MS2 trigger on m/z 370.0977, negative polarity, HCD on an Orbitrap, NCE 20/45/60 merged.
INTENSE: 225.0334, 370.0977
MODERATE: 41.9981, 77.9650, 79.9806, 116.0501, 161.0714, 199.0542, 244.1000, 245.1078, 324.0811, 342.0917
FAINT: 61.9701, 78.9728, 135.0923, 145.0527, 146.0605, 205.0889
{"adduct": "[M-H]-", "candidate_formulas": "C17H17N5O3S (-0.6 ppm), C9H19ClFN9O2S (-1.4 ppm), C14H24ClFNO5P (-4.0 ppm); 53 CHNOPSFCl formulas within 5 ppm", "formula": "C17H17N5O3S", "fragments": "225.0334 C9H9N2O3S-; 199.0542 C8H11N2O2S-; 116.0501 C8H6N-; 79.9806 H2NO2S-; 78.9728 HNO2S-; 77.9650 NO2S-; 61.9701 NOS-; 41.9981 CNO-", "smiles": "Cc1cc(S(N)(=O)=O)cc(NC(=O)c2cccc(-n3ccnn3)c2)c1C"}
